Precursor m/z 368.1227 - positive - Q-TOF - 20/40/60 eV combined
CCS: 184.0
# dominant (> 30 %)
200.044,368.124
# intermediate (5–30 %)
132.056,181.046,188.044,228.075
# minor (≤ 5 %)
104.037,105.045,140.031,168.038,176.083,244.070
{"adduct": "[M+H]+", "formula": "C17H16F3N3O3", "smiles": "COc1ccc(OCC(O)Cn2nc(C(F)(F)F)c3cnccc32)cc1"}
